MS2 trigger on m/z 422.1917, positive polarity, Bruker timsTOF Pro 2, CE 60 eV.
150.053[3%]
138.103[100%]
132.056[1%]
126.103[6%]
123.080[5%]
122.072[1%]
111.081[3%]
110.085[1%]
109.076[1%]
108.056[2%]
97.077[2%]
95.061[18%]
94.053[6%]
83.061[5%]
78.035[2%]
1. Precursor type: [M+H]+
2. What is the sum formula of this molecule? C19H22F3N7O
3. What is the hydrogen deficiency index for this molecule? 11
4. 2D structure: CN(C)c1ncc(CN2CCC(c3nc(-c4ccccn4)no3)(C(F)(F)F)C2)n1C
